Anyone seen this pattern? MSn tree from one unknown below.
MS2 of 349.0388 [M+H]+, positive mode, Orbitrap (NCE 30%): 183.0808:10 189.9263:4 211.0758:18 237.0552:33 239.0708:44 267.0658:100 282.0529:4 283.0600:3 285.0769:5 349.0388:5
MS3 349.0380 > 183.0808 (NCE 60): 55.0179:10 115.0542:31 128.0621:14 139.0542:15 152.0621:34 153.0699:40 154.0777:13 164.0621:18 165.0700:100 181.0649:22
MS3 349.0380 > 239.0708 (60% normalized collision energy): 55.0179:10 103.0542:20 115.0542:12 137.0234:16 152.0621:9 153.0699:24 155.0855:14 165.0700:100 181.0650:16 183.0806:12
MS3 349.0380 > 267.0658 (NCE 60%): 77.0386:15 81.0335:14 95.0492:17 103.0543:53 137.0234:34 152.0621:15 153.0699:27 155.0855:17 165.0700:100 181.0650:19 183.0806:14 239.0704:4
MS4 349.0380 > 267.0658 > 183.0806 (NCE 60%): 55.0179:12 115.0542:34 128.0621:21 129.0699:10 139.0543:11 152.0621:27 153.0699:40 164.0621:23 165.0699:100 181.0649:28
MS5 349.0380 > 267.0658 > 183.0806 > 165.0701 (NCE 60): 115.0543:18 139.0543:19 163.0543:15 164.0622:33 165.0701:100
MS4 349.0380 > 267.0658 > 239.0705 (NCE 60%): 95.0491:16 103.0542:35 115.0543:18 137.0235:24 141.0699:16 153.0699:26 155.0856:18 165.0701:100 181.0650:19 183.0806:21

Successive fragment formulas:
C16H13O7S+ -(CH2O4S)-> C15H11O3+
C16H13O7S+ -(H2O3S)-> C16H11O4+ -(CO)-> C15H11O3+
Anyone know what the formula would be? C16H12O7S. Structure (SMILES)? COc1ccc(-c2coc3cc(O)ccc3c2=O)cc1S(=O)(=O)O.
